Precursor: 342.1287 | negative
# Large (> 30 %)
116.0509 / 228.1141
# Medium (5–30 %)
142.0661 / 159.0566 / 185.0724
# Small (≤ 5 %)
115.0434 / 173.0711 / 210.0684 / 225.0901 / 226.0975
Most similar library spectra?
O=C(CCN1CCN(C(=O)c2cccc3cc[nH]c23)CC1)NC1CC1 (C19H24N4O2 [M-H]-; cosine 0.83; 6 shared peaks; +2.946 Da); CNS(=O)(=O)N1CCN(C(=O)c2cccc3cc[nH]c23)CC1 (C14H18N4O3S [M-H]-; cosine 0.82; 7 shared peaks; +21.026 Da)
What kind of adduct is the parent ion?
[M-H]-
Neutral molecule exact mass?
343.1354
Candidate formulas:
C12H27Cl2N5S (-1.3 ppm), C18H21N3O2S (+1.5 ppm), C15H20ClF2N5 (-4.5 ppm), C9H20F2N7O3P (+7.7 ppm); 60 CHNOPSFCl formulas within 10 ppm
Molecular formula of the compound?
C18H21N3O2S
Identify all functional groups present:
amide; thioether; benzene ring; indole; piperazine
Best-matching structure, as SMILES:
C=CCSCC(=O)N1CCN(C(=O)c2cc3ccccc3[nH]2)CC1
Known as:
1-[4-(1H-indole-2-carbonyl)piperazin-1-yl]-2-(prop-2-en-1-ylsulfanyl)ethan-1-one
Instrument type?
Bruker timsTOF Pro 2
Energy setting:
40 eV
CCS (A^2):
189.4
